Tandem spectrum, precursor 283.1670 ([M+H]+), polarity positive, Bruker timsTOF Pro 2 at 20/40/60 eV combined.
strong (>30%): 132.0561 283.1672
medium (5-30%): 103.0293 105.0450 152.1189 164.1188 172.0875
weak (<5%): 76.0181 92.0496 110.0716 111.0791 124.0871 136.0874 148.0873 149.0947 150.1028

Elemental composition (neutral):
C15H18N6
Write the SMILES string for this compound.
C(#N)c1ccc(NCC2CCc3nnc(CC)n3C2)nc1
Any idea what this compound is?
6-[({3-ethyl-5H,6H,7H,8H-[1,2,4]triazolo[4,3-a]pyridin-6-yl}methyl)amino]pyridine-3-carbonitrile
